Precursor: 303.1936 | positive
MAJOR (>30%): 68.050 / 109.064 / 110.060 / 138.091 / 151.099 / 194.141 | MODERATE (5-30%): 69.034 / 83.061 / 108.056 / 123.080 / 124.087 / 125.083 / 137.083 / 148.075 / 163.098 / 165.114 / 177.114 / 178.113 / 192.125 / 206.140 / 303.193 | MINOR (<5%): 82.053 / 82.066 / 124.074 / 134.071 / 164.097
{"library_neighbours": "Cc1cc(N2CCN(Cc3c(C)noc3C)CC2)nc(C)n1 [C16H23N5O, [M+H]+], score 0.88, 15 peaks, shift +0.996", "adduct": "[M+H]+", "candidate_formulas": "C12H23FN6O2 (-1.1 ppm), C15H22N6O (+2.7 ppm), C15H30N2S2 (+4.2 ppm); 17 CHNOPSFCl formulas within 10 ppm", "formula": "C15H22N6O", "fragments": "192.125 C9H14N5+; 177.114 C9H13N4+; 165.114 C8H13N4+; 151.099 C7H11N4+; 137.083 C6H9N4+; 125.083 C5H9N4+; 110.060 C6H8NO+; 68.050 C4H6N+", "name": "4-{4-[(3,5-dimethyl-1,2-oxazol-4-yl)methyl]piperazin-1-yl}-6-methylpyrimidin-2-amine", "smiles": "Cc1cc(N2CCN(Cc3c(C)noc3C)CC2)nc(N)n1", "instrument": "Bruker timsTOF Pro 2", "collision_energy": "40 eV", "ccs": "181.3"}
